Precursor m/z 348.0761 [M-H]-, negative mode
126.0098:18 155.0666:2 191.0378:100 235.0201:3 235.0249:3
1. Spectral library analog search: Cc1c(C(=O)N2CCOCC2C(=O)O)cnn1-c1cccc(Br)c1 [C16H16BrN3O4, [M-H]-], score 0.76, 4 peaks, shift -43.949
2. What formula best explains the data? C16H16ClN3O4
3. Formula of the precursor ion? C16H15ClN3O4-
4. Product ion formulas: 191.0378 C10H8ClN2-
5. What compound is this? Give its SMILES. Cc1c(C(=O)N2CCOCC2C(=O)O)cnn1-c1ccccc1Cl
6. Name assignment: 4-[1-(2-chlorophenyl)-5-methyl-1H-pyrazole-4-carbonyl]morpholine-3-carboxylic acid
7. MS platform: Bruker timsTOF Pro 2
8. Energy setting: 40 eV
9. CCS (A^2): 186.7
